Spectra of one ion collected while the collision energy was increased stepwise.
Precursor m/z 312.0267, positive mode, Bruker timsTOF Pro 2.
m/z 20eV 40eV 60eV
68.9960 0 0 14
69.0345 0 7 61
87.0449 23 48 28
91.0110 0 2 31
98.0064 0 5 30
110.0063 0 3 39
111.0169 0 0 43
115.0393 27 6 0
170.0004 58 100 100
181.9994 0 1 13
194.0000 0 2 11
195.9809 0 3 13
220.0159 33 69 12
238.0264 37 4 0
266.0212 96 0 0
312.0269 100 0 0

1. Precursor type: [M+H]+
2. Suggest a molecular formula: C9H8F3N3O4S
3. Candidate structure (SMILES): O=C(O)C1CCC(C(=O)Nc2nnc(C(F)(F)F)s2)O1
